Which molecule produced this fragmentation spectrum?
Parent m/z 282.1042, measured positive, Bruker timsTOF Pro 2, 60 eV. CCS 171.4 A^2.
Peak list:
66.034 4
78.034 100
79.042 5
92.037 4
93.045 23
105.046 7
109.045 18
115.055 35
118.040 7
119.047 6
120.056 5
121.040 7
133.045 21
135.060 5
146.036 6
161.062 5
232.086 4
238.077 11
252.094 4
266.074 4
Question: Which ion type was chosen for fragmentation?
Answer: [M+H]+
Question: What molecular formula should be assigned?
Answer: C16H12FN3O
Question: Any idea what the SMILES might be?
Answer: Cc1ccc(F)cc1C=Cc1nc2cnccc2c(=O)[nH]1
